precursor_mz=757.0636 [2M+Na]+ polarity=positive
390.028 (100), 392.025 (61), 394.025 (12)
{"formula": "C17H15Cl2NO4", "precursor_ion": "C34H30Cl4N2NaO8+", "instrument": "Bruker timsTOF Pro 2", "collision_energy": "stepped 20/40/60 eV", "ccs": "268.0"}
